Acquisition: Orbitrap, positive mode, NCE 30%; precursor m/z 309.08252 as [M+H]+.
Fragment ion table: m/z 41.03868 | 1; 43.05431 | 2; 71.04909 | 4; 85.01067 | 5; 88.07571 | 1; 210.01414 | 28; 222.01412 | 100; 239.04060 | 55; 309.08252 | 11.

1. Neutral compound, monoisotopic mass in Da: 308.0750
2. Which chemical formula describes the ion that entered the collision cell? C15H18ClN2OS+
3. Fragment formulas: 239.04060 C11H12ClN2S+, 222.01412 C11H9ClNS+, 210.01414 C10H9ClNS+
4. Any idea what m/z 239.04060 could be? C11H12ClN2S+
5. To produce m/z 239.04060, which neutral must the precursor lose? C4H6O
6. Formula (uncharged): C15H17ClN2OS
7. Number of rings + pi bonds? 8
8. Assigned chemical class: Thiazoles
9. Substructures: amide, benzene ring, thiazole, aryl chloride
10. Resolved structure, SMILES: CCCC(=O)NCCc1csc(-c2ccc(Cl)cc2)n1
11. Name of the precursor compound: Azoramide
